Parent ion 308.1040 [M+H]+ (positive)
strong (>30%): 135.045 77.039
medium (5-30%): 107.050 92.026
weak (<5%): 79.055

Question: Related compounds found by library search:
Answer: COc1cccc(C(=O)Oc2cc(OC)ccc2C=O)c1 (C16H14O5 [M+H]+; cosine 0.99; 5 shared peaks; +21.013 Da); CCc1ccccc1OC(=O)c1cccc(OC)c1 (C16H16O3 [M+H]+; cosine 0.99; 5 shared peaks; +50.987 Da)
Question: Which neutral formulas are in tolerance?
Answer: C12H16F3N3OS (+0.3 ppm), C17H13N3O3 (+3.4 ppm), C12H11F2N7O (-8.4 ppm); 46 CHNOPSFCl formulas within 10 ppm
Question: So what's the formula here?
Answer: C17H13N3O3
Question: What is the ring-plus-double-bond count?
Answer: 13
Question: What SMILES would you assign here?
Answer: COc1ccc(-c2nnc(COc3cccc(C#N)c3)o2)cc1
Question: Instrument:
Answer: Bruker timsTOF Pro 2
Question: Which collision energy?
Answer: 60 eV
Question: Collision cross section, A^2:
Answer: 175.4
